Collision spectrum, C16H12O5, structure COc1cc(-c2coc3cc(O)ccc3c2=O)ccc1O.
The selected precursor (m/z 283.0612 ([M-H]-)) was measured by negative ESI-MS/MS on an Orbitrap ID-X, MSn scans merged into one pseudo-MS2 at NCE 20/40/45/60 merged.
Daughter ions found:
+++ over 30%: 211.0399 239.0349 268.0373 283.0618 | ++ 5 to 30%: 91.0189 135.0087 148.0164 240.0426
